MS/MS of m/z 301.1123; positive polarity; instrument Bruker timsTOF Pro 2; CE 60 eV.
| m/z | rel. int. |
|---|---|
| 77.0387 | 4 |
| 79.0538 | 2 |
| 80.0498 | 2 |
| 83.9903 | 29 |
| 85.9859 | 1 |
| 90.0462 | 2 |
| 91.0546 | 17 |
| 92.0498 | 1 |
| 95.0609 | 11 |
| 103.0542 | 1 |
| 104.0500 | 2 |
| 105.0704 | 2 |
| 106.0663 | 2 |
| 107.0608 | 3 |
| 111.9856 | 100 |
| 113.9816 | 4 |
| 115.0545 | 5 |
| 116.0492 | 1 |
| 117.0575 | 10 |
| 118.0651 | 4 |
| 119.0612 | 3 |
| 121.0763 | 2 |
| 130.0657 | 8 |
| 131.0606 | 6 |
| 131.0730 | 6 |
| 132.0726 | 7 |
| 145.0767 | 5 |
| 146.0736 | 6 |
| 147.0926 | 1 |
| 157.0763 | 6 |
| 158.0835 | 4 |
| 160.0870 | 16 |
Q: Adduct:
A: [M+H]+
Q: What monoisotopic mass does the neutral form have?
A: 300.1045
Q: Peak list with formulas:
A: 160.0870 C9H10N3+; 131.0730 C9H9N+; 131.0606 C8H7N2+; 130.0657 C9H8N+; 117.0575 C8H7N+; 111.9856 C4H2NOS+; 91.0546 C7H7+; 83.9903 C3H2NS+
Q: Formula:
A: C15H16N4OS
Q: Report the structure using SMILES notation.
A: Cn1nccc1C1=CC2CCC(C1)N2C(=O)c1cscn1
